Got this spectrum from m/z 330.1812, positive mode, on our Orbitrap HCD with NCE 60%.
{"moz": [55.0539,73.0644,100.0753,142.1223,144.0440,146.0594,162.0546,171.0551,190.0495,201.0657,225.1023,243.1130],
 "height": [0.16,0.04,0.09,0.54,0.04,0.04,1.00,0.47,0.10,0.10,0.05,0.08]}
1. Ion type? [M+H]+
2. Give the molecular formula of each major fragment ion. 243.1130 C14H15N2O2+; 225.1023 C14H13N2O+; 201.0657 C11H9N2O2+; 171.0551 C10H7N2O+; 142.1223 C8H16NO+; 100.0753 C5H10NO+; 73.0644 C4H9O+; 55.0539 C4H7+
3. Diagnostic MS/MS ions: 100.0753 = methylene-morpholinium
4. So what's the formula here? C18H23N3O3
5. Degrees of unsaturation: 9
6. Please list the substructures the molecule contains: amide; tertiary amine; benzene ring; pyridine; morpholine
7. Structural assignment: O=C(NCCCCN1CCOCC1)c1cc(=O)c2ccccc2[nH]1
